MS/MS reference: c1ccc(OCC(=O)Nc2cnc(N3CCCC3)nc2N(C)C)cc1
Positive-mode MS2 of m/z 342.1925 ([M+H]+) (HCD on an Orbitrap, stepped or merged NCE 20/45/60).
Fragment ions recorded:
- large: 342.1921 [C18H24N5O2+]
- medium: 164.0927 [C7H10N5+], 178.1083 [C8H12N5+], 194.1395 [C9H16N5+], 206.1397 [C10H16N5+], 220.1553 [C11H18N5+], 234.1346 [C11H16N5O+]
- small: 138.0896 [C6H10N4+], 151.0735, 152.1052 [C7H12N4+], 179.1160 [C8H13N5+], 206.1034 [C9H12N5O+], 208.1552 [C10H18N5+], 218.1172, 221.1267 [C10H15N5O+], 248.1502 [C12H18N5O+]
